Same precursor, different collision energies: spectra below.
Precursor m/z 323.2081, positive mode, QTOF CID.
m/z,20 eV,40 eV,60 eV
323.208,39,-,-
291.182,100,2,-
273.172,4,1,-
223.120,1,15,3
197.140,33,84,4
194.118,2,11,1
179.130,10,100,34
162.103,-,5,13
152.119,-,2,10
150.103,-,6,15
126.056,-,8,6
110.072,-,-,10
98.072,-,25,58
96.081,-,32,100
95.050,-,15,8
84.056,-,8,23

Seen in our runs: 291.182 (C15H23N4O2+) tops the low-energy scan, 96.081 (C6H10N+) tops the high-energy scan.
ADDUCT: [M+H]+
FRAGMENTS: 291.182 C15H23N4O2+, 223.120 C10H15N4O2+, 197.140 C9H17N4O+, 194.118 C11H16NO2+, 179.130 C9H15N4+, 162.103 C9H12N3+, 150.103 C8H12N3+, 110.072 C5H8N3+
FORMULA: C16H26N4O3
SMILES: COC1(CC(=O)N2CCCC(O)(Cc3nncn3C)C2)CCC1
